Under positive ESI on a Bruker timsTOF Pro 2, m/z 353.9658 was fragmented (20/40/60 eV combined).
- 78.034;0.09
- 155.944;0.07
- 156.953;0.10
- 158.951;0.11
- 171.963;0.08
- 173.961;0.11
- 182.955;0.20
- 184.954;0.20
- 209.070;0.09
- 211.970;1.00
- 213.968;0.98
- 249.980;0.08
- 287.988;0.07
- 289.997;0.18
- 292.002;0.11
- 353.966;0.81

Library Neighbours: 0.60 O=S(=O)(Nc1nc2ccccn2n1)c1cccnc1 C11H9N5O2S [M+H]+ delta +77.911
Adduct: [M+H]+
Neutral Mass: 352.9582
Formula: C11H8BrN5O2S
Smiles: O=S(=O)(Nc1nc2ccc(Br)cn2n1)c1cccnc1
